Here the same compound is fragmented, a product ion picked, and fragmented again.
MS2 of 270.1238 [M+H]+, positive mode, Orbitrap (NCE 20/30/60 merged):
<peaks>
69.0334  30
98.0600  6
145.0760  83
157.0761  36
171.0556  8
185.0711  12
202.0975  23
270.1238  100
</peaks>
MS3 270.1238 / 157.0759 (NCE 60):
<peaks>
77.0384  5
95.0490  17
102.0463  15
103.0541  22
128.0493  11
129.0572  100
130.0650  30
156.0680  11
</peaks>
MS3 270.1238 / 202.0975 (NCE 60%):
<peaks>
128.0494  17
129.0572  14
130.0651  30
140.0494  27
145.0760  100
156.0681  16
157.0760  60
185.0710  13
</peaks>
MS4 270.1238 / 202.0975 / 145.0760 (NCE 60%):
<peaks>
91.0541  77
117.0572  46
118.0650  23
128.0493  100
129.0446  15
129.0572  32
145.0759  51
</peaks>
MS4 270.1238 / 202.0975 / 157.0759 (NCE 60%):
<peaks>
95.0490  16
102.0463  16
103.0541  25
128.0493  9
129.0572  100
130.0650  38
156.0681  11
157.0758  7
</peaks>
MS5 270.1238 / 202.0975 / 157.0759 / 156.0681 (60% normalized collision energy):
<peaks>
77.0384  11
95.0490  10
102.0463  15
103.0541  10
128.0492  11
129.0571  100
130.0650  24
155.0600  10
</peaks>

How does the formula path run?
C15H16N3O2+, minus C5H7NO2 gives C10H9N2+
C15H16N3O2+, minus C4H4O gives C11H12N3O+, minus C2H3NO gives C9H9N2+
C15H16N3O2+, minus C4H4O gives C11H12N3O+, minus CH3NO gives C10H9N2+, minus H gives C10H8N2+
Q: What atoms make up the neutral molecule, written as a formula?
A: C15H15N3O2
Q: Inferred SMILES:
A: O=C(CNC(=O)C1CC1)Nc1cccc2ncccc12
